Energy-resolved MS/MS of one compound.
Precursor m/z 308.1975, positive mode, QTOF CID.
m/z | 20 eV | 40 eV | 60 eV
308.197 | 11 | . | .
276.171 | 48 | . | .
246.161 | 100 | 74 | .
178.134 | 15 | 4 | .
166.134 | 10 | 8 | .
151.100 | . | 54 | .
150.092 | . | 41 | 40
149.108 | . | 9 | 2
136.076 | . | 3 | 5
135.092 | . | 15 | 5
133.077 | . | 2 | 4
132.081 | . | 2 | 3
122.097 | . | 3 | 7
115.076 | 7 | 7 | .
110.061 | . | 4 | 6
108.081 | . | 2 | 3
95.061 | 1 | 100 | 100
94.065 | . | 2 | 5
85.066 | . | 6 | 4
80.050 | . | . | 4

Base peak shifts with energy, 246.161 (C14H20N3O+) first, then 95.061 (C5H7N2+) at the top of the ramp.
- Precursor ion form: [M+H]+
- Suggest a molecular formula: C16H25N3O3
- Top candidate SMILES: COC1(C(=O)N2CCC(Cc3cnn(C)c3)C2)CCOCC1
